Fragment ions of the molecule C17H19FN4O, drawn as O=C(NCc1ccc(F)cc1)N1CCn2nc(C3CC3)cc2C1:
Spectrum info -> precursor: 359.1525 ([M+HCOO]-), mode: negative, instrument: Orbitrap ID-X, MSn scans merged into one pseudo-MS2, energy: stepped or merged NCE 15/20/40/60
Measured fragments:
msms <- data.frame(mz = c(44.998, 95.030, 107.061, 120.069, 121.077, 160.088, 162.103, 313.147),
  intensity = c(1.00, 0.07, 0.56, 0.22, 0.07, 0.14, 0.95, 0.89))
